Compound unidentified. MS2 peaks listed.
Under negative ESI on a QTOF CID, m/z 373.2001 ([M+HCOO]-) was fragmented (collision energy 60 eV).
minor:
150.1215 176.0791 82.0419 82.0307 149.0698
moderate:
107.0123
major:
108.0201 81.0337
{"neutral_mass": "328.2012", "formula": "C17H24N6O", "rdbe": "9", "smiles": "CC(C1CC1)n1cc(NC(=O)Nc2cnn(C3CCCC3)c2)cn1", "name": "1-(1-cyclopentyl-1H-pyrazol-4-yl)-3-[1-(1-cyclopropylethyl)-1H-pyrazol-4-yl]urea"}
